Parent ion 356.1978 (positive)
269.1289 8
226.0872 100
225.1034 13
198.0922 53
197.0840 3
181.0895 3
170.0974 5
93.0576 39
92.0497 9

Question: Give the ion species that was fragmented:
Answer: [M+H]+
Question: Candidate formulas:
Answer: C15H28F3N3OS (0.0 ppm), C17H26FN3O4 (-0.6 ppm), C19H30ClNO3 (-2.5 ppm), C20H25N3O3 (+2.6 ppm); 42 CHNOPSFCl formulas within 10 ppm
Question: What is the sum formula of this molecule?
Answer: C20H25N3O3
Question: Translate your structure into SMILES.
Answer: C(C(=O)NC(C)C(=O)N(C)CC)c1cccc(OCc2cccnc2)c1
Question: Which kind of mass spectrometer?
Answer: Bruker timsTOF Pro 2
Question: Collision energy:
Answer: 40 eV
Question: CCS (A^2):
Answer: 179.8
